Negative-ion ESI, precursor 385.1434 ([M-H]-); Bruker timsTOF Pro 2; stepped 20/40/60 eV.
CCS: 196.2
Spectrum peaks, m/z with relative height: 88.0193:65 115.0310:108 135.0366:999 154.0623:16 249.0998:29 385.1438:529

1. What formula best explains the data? C18H19FN6O3
2. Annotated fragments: 135.0366 C7H4FN2-
3. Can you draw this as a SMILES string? O=c1cc(N2CCC(NC(=O)c3ncc4c(F)cccn34)C2)n(C)c(=O)n1C
